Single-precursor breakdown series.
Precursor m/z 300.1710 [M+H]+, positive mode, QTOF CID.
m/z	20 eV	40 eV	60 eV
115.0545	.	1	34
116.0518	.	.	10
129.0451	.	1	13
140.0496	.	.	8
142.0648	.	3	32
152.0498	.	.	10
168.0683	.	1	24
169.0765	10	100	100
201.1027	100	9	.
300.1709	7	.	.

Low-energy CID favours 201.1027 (C12H13N2O+), whereas high-energy CID favours 169.0765 (C11H9N2+).
1. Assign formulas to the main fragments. 201.1027 C12H13N2O+; 169.0765 C11H9N2+; 168.0683 C11H8N2+; 152.0498 C11H6N+; 142.0648 C10H8N+; 129.0451 C8H5N2+
2. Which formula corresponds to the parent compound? C17H21N3O2
3. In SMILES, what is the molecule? COC1CC(C(=O)N2CCCC2)N(c2ccc(C#N)cc2)C1
